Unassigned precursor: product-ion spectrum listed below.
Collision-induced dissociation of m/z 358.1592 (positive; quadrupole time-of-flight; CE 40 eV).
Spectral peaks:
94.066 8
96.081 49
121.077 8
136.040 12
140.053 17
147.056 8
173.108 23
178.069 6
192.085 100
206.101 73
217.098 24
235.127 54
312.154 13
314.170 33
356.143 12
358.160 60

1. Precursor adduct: [M+H]+
2. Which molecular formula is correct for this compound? C19H23N3O2S
3. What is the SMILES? c1(C(=O)O)cccnc1CN1CCC(c2nc3c(s2)CCCC3)CC1
4. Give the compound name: 2-{[4-(4,5,6,7-tetrahydro-1,3-benzothiazol-2-yl)piperidin-1-yl]methyl}pyridine-3-carboxylic acid
